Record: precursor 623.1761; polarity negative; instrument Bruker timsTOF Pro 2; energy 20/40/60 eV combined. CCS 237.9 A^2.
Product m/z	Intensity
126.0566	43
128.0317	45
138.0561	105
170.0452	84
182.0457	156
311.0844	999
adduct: [2M-H]-
neutral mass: 312.0922
formula: C14H14F2N2O4
smiles: CC(NC(=O)C1CC(=O)N(c2ccc(F)cc2F)C1)C(=O)O
